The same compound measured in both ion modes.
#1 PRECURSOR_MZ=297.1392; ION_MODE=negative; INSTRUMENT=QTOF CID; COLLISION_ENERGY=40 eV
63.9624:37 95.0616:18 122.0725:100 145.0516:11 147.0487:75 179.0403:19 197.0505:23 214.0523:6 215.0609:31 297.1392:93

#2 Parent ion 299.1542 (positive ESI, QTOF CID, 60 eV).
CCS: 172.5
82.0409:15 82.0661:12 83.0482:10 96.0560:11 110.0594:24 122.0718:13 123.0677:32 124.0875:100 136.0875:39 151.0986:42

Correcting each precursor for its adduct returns 298.1465 from 297.1392 as [M-H]-, 298.1469 from 299.1542 as [M+H]+.
{"formula": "C13H22N4O2S", "fragments": "from the [M+H]+ precursor, 151.0986 C7H11N4+, 136.0875 C7H10N3+, 124.0875 C6H10N3+, 123.0677 C5H7N4+, 82.0409 C3H4N3+", "smiles": "c1(CNS(=O)(=O)CC2CCCC2)nnc2n1CCCC2"}
